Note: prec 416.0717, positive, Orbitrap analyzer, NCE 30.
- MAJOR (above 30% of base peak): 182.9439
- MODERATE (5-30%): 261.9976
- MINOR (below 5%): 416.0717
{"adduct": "[M+H]+", "formula": "C18H18BrN5O2", "smiles": "CCCc1cc(=O)nc(-n2nc(C)cc2NC(=O)c2ccccc2Br)[nH]1"}
